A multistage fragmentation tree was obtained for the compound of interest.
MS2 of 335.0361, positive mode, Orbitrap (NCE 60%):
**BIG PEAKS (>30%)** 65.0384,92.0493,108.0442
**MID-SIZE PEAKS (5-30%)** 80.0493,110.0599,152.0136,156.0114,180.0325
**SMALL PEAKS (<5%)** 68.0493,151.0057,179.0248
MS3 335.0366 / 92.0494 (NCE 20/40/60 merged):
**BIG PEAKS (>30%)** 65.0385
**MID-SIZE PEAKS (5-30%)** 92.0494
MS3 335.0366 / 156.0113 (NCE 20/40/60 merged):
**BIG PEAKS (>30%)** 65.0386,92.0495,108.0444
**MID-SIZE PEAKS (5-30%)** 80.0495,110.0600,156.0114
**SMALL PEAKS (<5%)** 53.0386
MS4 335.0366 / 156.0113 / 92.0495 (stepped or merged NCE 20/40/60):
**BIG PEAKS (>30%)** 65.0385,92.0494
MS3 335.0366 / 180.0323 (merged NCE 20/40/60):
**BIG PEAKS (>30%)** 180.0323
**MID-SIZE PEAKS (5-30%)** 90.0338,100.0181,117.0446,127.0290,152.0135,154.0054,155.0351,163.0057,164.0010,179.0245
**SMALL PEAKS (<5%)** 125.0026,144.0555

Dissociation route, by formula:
C14H12ClN4O2S+, minus C8H6ClN3O2S gives C6H6N+
C14H12ClN4O2S+, minus C8H6ClN3 gives C6H6NO2S+, minus O2S gives C6H6N+
C14H12ClN4O2S+, minus C6H5NO2S gives C8H7ClN3+
1. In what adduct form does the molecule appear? [M+H]+
2. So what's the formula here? C14H11ClN4O2S
3. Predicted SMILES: Nc1ccc(S(=O)(=O)Nc2cnc3c(Cl)cccc3n2)cc1
4. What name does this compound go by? Chlorsulfaquinoxaline
